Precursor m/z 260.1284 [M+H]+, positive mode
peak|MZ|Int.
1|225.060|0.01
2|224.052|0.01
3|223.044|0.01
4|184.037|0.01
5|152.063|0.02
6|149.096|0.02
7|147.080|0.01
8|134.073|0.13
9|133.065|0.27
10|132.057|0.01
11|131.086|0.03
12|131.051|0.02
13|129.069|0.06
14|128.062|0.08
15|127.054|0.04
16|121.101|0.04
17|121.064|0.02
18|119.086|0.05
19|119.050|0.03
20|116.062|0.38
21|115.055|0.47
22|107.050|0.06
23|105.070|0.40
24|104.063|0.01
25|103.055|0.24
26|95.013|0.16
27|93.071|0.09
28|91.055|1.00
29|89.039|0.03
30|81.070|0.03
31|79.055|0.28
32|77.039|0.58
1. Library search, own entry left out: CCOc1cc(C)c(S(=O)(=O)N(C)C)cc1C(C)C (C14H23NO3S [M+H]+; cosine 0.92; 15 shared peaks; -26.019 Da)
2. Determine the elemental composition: C15H17NO3
3. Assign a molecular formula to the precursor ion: C15H18NO3+
4. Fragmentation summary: 116.062 C9H8+, 115.055 C9H7+, 105.070 C8H9+, 91.055 C7H7+, 77.039 C6H5+
5. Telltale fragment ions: 91.055 = benzyl/tropylium; 77.039 = phenyl
6. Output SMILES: Cc1cc(CCNC(=O)c2ccco2)cc(C)c1O
7. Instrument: Bruker timsTOF Pro 2
8. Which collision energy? 60 eV
9. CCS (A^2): 157.9
